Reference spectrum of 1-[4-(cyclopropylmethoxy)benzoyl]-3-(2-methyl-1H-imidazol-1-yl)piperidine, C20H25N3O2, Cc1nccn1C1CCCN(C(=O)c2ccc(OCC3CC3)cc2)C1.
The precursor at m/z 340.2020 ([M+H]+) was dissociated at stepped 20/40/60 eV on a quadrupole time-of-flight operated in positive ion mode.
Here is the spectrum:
<peaks>
121.0289 | 100 (C7H5O2+)
175.0761 | 47 (C11H11O2+)
340.2023 | 36 (C20H26N3O2+)
258.1493 | 15 (C16H20NO2+)
93.0338 | 9 (C6H5O+)
</peaks>
